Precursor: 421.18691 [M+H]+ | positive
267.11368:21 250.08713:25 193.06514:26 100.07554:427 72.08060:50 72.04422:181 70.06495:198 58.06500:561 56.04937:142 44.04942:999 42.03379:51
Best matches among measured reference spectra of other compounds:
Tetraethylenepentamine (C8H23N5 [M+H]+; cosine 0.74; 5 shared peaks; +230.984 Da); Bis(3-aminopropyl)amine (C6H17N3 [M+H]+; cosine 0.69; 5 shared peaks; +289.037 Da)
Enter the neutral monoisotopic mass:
420.1798
State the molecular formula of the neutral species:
C23H24N4O4
What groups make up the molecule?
amide; secondary amine; nitrile; benzene ring
Which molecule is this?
brensocatib
Enter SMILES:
Cn1c(=O)oc2ccc(-c3ccc(CC(C#N)NC(=O)C4CNCCCO4)cc3)cc21
Instrument:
Orbitrap ID-X
Collision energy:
NCE 60%
